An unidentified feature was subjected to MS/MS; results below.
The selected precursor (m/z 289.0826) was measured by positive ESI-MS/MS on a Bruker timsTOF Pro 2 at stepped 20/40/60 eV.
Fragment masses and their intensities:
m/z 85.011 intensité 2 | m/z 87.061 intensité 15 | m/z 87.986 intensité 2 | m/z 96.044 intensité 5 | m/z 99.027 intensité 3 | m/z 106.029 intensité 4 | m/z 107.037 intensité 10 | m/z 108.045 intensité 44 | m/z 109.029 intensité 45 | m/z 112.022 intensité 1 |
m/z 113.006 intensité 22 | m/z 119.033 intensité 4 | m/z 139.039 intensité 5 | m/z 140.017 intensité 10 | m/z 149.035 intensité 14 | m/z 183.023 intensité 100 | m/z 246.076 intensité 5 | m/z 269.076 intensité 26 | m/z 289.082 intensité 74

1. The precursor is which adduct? [M+H]+
2. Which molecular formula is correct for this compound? C12H14F2N2O2S
3. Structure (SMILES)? n1nc(SCCC(F)(F)CC)oc1-c1ccoc1C
4. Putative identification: 2-[(3,3-difluoropentyl)sulfanyl]-5-(2-methylfuran-3-yl)-1,3,4-oxadiazole
